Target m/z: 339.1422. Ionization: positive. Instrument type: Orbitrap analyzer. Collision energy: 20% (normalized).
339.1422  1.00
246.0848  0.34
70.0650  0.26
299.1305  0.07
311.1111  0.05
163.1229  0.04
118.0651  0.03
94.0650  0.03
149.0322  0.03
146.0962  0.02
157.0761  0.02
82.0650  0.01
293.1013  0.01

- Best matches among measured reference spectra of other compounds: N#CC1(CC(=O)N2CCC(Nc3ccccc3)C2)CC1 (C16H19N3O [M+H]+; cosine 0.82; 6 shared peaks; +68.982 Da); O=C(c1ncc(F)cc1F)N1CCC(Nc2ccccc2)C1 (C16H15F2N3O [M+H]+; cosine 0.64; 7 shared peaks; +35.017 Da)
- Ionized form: [M+H]+
- Molecular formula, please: C16H17F3N4O
- Tentative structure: O=C(Cn1ccc(C(F)(F)F)n1)N1CCC(Nc2ccccc2)C1
